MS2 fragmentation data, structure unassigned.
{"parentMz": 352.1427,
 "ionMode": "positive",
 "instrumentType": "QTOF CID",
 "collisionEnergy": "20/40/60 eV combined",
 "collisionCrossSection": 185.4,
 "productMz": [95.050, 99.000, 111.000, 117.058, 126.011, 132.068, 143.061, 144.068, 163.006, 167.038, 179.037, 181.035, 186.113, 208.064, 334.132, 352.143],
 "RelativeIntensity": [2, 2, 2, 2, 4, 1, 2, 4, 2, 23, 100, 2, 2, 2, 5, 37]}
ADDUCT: [M+H]+
FORMULA: C17H22ClN3O3
SMILES: Cn1c(CNCC(C(=O)O)C2CCOCC2)nc2ccc(Cl)cc21
